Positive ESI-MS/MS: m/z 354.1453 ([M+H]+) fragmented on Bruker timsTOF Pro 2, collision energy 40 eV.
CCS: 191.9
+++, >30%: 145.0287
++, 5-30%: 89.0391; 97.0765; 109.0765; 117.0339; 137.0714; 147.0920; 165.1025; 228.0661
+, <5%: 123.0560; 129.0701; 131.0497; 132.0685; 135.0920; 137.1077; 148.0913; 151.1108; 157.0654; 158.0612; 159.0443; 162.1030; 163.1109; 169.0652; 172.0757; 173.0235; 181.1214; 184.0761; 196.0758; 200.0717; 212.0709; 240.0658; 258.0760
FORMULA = C19H19N3O4
SMILES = n1cc(C2OCCC2NC(=O)c2cc3ccccc3c(=O)o2)c(C)n1C
NAME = N-[(2R,3S)-2-(1,5-dimethyl-1H-pyrazol-4-yl)oxolan-3-yl]-1-oxo-1H-isochromene-3-carboxamide
